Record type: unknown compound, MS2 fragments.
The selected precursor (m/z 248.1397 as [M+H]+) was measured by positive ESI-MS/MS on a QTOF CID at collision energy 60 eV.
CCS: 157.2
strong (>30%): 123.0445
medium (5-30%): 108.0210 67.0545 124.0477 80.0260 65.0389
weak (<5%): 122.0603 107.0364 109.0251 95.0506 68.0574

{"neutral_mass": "247.1321", "precursor_ion": "C13H18N3O2+", "fragments": "123.0445 C7H7O2+; 122.0603 C7H8NO+; 67.0545 C5H7+; 65.0389 C5H5+", "formula": "C13H17N3O2", "rdbe": "7", "groups": "amide, furan, pyrazole", "smiles": "CC(Cn1cccn1)NC(=O)c1ccc(CC)o1"}
